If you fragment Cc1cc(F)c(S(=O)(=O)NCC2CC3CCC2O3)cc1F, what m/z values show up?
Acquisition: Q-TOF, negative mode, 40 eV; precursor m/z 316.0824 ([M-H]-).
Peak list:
strong (>30%): 107.030 [C7H4F-] 127.037 [C7H5F2-] 142.048 172.000 [C7H5FO2S-]
medium (5-30%): 108.039 108.044 143.032 248.107 296.072 316.089
weak (<5%): 124.079 181.003
Ion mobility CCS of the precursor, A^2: 170.8
